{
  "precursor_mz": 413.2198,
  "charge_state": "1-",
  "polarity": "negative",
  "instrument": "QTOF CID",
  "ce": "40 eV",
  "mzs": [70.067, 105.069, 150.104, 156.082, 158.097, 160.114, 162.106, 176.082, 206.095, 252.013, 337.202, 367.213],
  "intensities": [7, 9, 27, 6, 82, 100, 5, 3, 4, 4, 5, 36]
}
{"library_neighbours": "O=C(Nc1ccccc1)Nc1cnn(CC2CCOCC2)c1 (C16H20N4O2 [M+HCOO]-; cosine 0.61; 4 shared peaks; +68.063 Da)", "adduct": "[M+HCOO]-", "neutral_mass": "368.2212", "candidate_formulas": "C21H28N4O2 (+1.0 ppm), C20H33ClN2O2 (-4.0 ppm), C9H25F5N10 (+8.7 ppm); 40 CHNOPSFCl formulas within 10 ppm", "formula": "C21H28N4O2", "fragments": "367.213 C21H27N4O2-; 160.114 C11H14N-; 158.097 C11H12N-", "neutral_losses": "CH2O2 (formic acid from the adduct) to 367.213", "smiles": "CCC1Cc2ccccc2CN1C(=O)NC1CCOC(c2ccnn2C)C1"}
